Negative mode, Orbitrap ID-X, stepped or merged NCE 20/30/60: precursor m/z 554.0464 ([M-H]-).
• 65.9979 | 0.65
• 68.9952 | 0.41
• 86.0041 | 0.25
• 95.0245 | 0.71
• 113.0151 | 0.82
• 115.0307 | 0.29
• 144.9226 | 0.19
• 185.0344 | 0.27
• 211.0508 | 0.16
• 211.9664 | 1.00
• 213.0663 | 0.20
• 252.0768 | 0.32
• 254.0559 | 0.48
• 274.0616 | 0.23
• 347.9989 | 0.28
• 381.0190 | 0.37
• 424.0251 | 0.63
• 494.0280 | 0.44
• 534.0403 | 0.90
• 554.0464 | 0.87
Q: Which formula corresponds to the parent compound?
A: C22H17Cl2F6N3O3
Q: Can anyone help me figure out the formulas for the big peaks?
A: 534.0403 C22H15Cl2F5N3O3-; 494.0280 C22H13Cl2F3N3O3-; 95.0245 C4H3N2O-; 68.9952 CF3-; 65.9979 C3NO-
Q: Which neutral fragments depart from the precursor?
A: FH (hydrogen fluoride) to 534.0403
Q: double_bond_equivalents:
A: 12
Q: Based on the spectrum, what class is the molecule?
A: Benzoic acids and derivatives
Q: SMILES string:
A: Cc1cc(C2=NOC(c3cc(Cl)cc(Cl)c3)(C(F)(F)F)C2)ccc1C(=O)NCC(=O)NCC(F)(F)F
Q: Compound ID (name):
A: Fluralaner
